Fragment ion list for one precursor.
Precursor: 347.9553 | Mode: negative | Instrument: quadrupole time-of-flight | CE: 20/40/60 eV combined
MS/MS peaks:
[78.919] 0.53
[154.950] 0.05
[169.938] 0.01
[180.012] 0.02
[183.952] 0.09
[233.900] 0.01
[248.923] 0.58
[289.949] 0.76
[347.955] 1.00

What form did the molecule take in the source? [M-H-H2O]-
If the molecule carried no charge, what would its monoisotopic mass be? 366.9725
Elemental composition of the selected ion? C11H11BrNO5S-
Major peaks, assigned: 289.949 C9H9BrNO3S-; 248.923 C7H6BrO3S-; 78.919 Br-
Q: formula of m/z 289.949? C9H9BrNO3S-
Loss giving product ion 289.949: C2H2O2
Informative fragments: 78.919 = bromide
What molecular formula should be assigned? C11H14BrNO6S
What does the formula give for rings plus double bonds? 5
Identify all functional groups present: carboxylic acid, alcohol, methoxy, sulfonamide, benzene ring, aryl bromide
Structure, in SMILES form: COc1ccc(S(=O)(=O)NC(CCO)C(=O)O)cc1Br
What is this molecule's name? (2R)-2-(3-bromo-4-methoxybenzenesulfonamido)-4-hydroxybutanoic acid
